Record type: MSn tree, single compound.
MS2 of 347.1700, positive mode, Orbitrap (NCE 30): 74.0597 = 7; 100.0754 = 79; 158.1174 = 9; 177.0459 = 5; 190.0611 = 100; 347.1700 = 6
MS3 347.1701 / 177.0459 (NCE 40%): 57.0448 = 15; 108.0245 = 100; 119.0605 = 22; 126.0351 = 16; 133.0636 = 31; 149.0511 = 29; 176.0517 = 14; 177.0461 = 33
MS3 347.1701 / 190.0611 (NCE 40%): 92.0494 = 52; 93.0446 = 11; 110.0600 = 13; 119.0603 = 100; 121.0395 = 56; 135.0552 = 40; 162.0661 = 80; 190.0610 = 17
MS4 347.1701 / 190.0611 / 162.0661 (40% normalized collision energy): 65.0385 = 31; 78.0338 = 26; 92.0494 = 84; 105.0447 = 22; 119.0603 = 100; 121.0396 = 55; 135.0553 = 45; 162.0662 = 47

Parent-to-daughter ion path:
C17H23N4O4+, minus C8H15NO2 gives C9H8N3O2+, minus CO gives C8H8N3O+
Adduct	[M+H]+
Formula	C17H22N4O4
Smiles	Cn1nc(-c2ccco2)cc1NC(=O)N1CCOC2(CCCOC2)C1
Name	N-[3-(furan-2-yl)-1-methyl-1H-pyrazol-5-yl]-1,8-dioxa-4-azaspiro[5.5]undecane-4-carboxamide
